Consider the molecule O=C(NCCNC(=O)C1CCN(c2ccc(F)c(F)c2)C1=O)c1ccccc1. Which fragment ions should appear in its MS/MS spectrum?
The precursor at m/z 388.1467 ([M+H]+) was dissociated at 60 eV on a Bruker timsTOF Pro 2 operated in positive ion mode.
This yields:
77.0387|90 [C6H5+]
105.0339|100 [C7H5O+]
148.0761|17 [C9H10NO+]
168.0616|2 [C9H8F2N+]
223.0685|8 [C11H9F2N2O+]
224.0514|5 [C11H8F2NO2+]
Collision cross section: 185.9
